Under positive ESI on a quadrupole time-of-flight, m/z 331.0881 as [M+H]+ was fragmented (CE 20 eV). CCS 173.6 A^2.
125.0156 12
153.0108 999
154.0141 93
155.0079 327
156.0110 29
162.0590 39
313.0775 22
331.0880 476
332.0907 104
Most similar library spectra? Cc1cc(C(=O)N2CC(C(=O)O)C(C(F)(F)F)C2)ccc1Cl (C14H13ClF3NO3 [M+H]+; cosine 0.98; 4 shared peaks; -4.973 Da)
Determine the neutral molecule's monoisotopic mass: 330.0805
Molecular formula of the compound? C14H19ClN2O3S
Annotated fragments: 162.0590 C6H12NO2S+; 153.0108 C8H6ClO+
Enter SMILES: Cc1ccc(C(=O)NCC2CCN(S(C)(=O)=O)C2)cc1Cl
